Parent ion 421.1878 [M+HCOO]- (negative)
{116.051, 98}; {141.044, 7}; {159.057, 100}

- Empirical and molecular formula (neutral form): C22H24N4O2
- Connectivity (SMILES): NC(=O)c1cn(CC(=O)N2CCCCCC2c2ccncc2)c2ccccc12
- Which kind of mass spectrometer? Bruker timsTOF Pro 2
- Which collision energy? 60 eV
- CCS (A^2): 188.6
